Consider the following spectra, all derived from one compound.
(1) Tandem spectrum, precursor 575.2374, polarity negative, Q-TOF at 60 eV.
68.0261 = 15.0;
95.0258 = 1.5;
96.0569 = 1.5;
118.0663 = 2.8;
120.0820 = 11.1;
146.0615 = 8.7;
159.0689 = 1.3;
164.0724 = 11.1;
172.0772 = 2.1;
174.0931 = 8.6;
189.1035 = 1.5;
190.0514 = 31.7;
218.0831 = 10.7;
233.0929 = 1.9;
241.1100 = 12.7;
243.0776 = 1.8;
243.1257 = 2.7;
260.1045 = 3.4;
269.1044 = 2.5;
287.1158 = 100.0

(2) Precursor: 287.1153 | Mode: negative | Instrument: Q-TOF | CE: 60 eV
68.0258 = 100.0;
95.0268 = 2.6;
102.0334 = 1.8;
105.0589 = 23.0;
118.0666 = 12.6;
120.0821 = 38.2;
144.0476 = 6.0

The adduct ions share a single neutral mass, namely 288.1223 from 575.2374 as [2M-H]-, 288.1226 from 287.1153 as [M-H]-.
Which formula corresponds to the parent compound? C14H16N4O3
Which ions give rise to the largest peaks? from the [M-H]- precursor, 144.0476 C9H6NO-; 120.0821 C8H10N-; 118.0666 C8H8N-; 105.0589 C7H7N-; 68.0258 C2H2N3-
What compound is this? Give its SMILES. CC(C(=O)Nc1cccc(CCC(=O)O)c1)n1cncn1
